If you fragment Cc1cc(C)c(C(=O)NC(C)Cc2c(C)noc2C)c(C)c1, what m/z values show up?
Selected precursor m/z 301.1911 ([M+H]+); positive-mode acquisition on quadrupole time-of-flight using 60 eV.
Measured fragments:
119.086 100
91.054 92
77.038 24
80.049 23
103.054 21
104.062 19
117.070 18
81.057 17
79.054 14
147.081 14
105.069 14
96.081 11
Collision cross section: 173.8
